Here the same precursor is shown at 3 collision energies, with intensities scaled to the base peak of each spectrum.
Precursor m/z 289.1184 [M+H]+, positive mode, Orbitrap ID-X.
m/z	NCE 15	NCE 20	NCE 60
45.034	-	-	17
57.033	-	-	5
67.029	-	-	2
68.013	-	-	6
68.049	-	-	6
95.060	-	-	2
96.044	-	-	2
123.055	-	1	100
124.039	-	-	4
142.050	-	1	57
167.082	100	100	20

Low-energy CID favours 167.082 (C8H11N2O2+), whereas high-energy CID favours 123.055 (C6H7N2O+).
Question: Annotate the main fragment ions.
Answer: 167.082 C8H11N2O2+, 123.055 C6H7N2O+, 45.034 C2H5O+
Question: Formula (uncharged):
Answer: C15H16N2O4
Question: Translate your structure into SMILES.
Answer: CCc1ocnc1C(=O)N1CCOc2cc(O)ccc2C1
